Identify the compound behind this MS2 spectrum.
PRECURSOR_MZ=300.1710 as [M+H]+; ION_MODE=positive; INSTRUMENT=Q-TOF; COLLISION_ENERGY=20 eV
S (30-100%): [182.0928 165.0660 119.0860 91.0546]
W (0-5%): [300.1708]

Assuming [M+H]+, what neutral mass results? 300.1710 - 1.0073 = 299.1637 Da.
Of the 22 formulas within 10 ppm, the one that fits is C17H21N3O2 (+1.2 ppm, RDBE 9).
My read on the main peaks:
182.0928 C8H12N3O2+, loss of C9H10
165.0660 C8H9N2O2+, loss of C9H13N
119.0860 C9H11+, loss of C8H11N3O2
91.0546 C7H7+, loss of C10H15N3O2; benzyl/tropylium
Q: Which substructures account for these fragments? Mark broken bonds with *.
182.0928 *NC(=O)CCc1nnc(C2CC2)o1
165.0660 *C(=O)CCc1nnc(C2CC2)o1
119.0860 *C(CC)c1ccccc1
91.0546 *C(*)c1ccccc1
Result: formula C17H21N3O2, SMILES CCC(NC(=O)CCc1nnc(C2CC2)o1)c1ccccc1
No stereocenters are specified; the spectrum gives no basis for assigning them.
